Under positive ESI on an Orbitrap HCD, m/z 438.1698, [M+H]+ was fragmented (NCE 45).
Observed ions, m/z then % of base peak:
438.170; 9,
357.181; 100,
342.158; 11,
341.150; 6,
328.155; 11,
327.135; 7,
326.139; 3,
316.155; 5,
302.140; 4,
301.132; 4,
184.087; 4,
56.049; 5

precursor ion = C21H24N7O2S+
fragments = 357.181 C21H21N6+, 342.158 C20H18N6+, 341.150 C20H17N6+, 184.087 C11H10N3+
formula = C21H23N7O2S
groups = aniline nitrogen, sulfonamide, benzene ring, pyrazole, pyrimidine
smiles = Cc1ccc(Nc2nccc(N(C)c3ccc4c(C)n(C)nc4c3)n2)cc1S(N)(=O)=O
name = Pazopanib
